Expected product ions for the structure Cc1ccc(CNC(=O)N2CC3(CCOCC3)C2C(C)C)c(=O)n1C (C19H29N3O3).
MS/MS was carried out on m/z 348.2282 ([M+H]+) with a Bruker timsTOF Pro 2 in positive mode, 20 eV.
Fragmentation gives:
109.102 : 0.03 [C8H13+], 136.077 : 1.00 [C8H10NO+], 153.128 : 0.02 [C10H17O+], 170.154 : 0.49 [C10H20NO+], 179.082 : 0.69 [C9H11N2O2+], 213.160 : 0.04 [C11H21N2O2+], 348.229 : 0.77 [C19H30N3O3+]
